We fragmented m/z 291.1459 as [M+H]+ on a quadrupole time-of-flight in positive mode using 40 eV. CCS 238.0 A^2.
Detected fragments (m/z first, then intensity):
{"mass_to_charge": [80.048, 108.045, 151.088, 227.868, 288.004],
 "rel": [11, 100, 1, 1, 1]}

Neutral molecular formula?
C14H18N4O3
Which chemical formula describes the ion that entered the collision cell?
C14H19N4O3+
Identify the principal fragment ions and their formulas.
108.045 C6H6NO+; 80.048 C5H6N+
Present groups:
amide
Elucidated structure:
Cn1cccc1C(=O)NCc1nnc(C2CCCOC2)o1
Known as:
1-methyl-N-{[5-(oxan-3-yl)-1,3,4-oxadiazol-2-yl]methyl}-1H-pyrrole-2-carboxamide
